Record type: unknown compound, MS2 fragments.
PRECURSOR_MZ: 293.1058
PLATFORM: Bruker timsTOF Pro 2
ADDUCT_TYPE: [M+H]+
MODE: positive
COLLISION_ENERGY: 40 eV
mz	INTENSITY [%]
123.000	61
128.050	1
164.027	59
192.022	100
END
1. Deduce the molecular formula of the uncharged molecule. C15H17ClN2O2
2. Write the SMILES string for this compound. Cn1c(C(=O)NC2CCOCC2)c(Cl)c2ccccc21
3. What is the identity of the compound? 3-chloro-1-methyl-N-(oxan-4-yl)-1H-indole-2-carboxamide
